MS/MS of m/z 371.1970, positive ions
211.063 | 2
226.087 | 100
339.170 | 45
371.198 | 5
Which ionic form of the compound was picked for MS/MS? [M+H]+. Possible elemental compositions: C21H26N2O4 (+1.3 ppm), C16H26F4N2O3 (+4.8 ppm), C11H28Cl2N10 (+5.9 ppm); 63 CHNOPSFCl formulas within 10 ppm. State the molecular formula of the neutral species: C21H26N2O4. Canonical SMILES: O(C)C1(CNC(=O)c2ccccc2Nc2ccccc2OC)CCOCC1. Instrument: Bruker timsTOF Pro 2. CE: 20 eV. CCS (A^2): 193.7.
